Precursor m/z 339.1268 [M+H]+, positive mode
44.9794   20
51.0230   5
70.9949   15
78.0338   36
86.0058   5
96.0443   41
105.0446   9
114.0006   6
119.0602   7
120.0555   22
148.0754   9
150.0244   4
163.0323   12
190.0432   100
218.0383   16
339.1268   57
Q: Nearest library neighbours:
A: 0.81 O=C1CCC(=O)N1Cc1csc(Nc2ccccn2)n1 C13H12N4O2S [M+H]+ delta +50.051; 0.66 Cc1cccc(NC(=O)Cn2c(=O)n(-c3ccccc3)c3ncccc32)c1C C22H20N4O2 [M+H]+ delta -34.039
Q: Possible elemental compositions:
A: C10H14N10O4 (-1.3 ppm), C18H18N4OS (-1.8 ppm), C12H17F3N4O4 (-2.0 ppm); 33 CHNOPSFCl formulas within 5 ppm
Q: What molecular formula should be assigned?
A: C18H18N4OS
Q: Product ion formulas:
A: 218.0383 C10H8N3OS+; 190.0432 C9H8N3S+; 148.0754 C9H10NO+; 86.0058 C3H4NS+; 78.0338 C5H4N+
Q: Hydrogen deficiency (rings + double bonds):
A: 12
Q: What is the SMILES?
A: CCc1ccccc1NC(=O)Cc1csc(Nc2ccccn2)n1
Q: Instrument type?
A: Orbitrap ID-X, MSn scans merged into one pseudo-MS2
Q: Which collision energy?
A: NCE 20/30/40/60 merged
